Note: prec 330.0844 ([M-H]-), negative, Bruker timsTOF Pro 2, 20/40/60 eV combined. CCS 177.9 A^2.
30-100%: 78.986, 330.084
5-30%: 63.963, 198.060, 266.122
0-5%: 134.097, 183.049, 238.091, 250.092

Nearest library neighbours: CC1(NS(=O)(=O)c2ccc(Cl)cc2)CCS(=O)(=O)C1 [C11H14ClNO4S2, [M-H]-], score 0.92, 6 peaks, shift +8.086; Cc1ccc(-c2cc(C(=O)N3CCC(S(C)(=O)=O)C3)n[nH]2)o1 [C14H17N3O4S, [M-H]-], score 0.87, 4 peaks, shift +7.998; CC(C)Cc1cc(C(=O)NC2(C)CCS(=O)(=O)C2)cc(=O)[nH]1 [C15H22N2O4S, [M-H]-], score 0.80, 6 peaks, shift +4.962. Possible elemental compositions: C14H13N5O5 (0.0 ppm), C14H21NO4S2 (+1.4 ppm), C15H17F3NO2P (-9.7 ppm); 66 CHNOPSFCl formulas within 10 ppm. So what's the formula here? C14H21NO4S2. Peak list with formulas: 266.122 C14H20NO2S-, 250.092 C13H16NO2S-, 198.060 C9H12NO2S-, 78.986 CH3O2S-, 63.963 O2S-. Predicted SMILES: CCCc1ccc(S(=O)(=O)NC2(C)CCS(=O)(=O)C2)cc1. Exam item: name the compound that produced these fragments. N-(3-methyl-1,1-dioxo-1lambda6-thiolan-3-yl)-4-propylbenzene-1-sulfonamide.
